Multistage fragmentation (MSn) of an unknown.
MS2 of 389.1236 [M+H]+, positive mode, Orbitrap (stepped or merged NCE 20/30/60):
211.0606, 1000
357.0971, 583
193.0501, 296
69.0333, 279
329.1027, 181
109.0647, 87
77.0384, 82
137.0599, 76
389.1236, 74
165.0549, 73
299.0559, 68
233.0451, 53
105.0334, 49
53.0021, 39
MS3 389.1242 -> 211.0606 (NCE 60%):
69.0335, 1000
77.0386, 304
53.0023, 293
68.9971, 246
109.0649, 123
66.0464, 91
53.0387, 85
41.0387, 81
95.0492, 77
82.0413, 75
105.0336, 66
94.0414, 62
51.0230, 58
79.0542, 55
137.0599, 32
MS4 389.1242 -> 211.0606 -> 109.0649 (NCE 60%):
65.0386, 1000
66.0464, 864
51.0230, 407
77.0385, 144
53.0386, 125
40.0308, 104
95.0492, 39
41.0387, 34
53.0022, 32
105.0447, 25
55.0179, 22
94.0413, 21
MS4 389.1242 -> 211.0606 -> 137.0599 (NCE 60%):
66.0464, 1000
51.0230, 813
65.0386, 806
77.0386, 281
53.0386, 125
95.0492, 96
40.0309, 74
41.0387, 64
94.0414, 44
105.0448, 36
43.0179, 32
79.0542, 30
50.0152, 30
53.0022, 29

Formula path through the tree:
C20H21O8+ -(C10H10O3)-> C10H11O5+ -(C3H2O4)-> C7H9O+
C20H21O8+ -(C10H10O3)-> C10H11O5+ -(C2H2O3)-> C8H9O2+
What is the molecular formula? C20H20O8. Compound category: Organooxygen compounds / Carbonyl compounds. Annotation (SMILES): CC=Cc1occ(C(=O)c2c(OC)cc(OC)cc2C(=O)OC)c(=O)c1OC. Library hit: 3-O-methylfunicone. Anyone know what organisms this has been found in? Talaromyces pinophilus.
